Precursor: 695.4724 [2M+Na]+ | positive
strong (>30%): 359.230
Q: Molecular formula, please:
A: C19H32N2O3
Q: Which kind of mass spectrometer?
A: Bruker timsTOF Pro 2
Q: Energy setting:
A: 40 eV
Q: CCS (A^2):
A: 278.6
